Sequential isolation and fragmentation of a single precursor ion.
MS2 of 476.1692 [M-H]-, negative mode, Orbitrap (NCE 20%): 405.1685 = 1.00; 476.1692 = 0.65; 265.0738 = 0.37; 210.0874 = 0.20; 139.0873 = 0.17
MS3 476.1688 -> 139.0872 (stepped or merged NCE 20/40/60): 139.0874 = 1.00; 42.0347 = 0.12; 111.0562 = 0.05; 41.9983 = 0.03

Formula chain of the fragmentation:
C22H27ClN5O5- -(C15H16ClN3O4)-> C7H11N2O-
- Give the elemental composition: C22H28ClN5O5
- Which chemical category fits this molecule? Organic acids and derivatives > Peptidomimetics > Hybrid peptides
- Proposed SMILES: CC(C)(C)C(NC(=O)c1ccc(N)c(Cl)c1)C(=O)N1CCCC1C(=O)NC(C#N)CC(=O)O
